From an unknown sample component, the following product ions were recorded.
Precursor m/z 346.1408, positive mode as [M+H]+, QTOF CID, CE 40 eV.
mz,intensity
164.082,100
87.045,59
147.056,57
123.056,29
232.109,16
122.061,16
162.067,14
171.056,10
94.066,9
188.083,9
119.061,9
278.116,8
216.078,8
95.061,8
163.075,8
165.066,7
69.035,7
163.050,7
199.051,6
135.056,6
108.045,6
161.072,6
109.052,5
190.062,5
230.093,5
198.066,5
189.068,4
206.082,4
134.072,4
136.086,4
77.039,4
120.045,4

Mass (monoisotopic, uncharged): 345.1325
Write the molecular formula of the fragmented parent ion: C17H20N3O5+
Main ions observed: 232.109 C12H14N3O2+; 171.056 C10H7N2O+; 164.082 C8H10N3O+; 162.067 C8H8N3O+; 147.056 C8H7N2O+; 123.056 C6H7N2O+; 122.061 C7H8NO+; 87.045 C4H7O2+
m/z 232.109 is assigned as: C12H14N3O2+
The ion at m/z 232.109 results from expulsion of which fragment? C5H6O3
Top-ranked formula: C17H19N3O5
Total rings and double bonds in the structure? 10
Contained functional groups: amide; benzene ring
Structure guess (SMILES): O=C(Nc1ccc(OCc2noc(C3CC3)n2)cc1)C1COCCO1
